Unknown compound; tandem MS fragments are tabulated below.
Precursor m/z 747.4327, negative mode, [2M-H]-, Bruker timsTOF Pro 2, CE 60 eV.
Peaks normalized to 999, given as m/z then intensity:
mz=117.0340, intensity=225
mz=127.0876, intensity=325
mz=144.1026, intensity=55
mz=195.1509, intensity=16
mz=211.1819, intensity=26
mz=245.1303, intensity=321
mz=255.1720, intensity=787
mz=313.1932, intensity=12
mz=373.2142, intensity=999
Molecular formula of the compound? C21H30N2O4. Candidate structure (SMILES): CCC(CC)(CC(=O)O)NC(=O)C1CCCN(C(=O)Cc2ccccc2)C1.
